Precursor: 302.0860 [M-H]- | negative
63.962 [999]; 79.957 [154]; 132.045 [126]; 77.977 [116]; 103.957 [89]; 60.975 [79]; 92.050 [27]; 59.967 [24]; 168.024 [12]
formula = C16H17NO3S
smiles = Cc1ccc(CS(=O)(=O)CC(=O)Nc2ccccc2)cc1
instrument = Orbitrap ID-X
collision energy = 60% (normalized)
